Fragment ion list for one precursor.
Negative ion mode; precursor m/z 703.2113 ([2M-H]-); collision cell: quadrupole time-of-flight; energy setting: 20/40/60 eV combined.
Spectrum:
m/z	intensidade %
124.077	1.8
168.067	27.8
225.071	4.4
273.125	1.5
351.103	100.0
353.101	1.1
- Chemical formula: C16H20N2O5S
- SMILES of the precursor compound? CS(=O)(=O)N1CCN(C(=O)C2CC(C(=O)O)C2)Cc2ccccc21
